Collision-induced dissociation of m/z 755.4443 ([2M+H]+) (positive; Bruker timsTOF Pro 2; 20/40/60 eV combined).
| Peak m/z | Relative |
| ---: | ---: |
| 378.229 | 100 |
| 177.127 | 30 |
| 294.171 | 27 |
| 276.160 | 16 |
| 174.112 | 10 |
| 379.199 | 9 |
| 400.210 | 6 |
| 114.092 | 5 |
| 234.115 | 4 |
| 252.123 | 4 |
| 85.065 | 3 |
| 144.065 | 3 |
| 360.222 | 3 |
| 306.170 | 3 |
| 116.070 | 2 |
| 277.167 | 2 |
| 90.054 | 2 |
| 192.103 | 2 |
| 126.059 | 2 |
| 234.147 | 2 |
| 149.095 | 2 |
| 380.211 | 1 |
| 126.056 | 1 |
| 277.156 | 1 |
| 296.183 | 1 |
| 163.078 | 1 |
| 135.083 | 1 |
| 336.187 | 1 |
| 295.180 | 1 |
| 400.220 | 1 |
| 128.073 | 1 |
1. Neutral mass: 377.2202
2. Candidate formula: C21H31NO5
3. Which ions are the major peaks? 378.229 C21H32NO5+, 294.171 C16H24NO4+, 276.160 C16H22NO3+, 177.127 C12H17O+, 174.112 C8H16NO3+
4. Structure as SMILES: Cc1ccc(C(C)C)c(OC(C)C(=O)N(CCC(=O)O)C2CCOCC2)c1
5. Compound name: 3-{2-[5-methyl-2-(propan-2-yl)phenoxy]-N-(oxan-4-yl)propanamido}propanoic acid
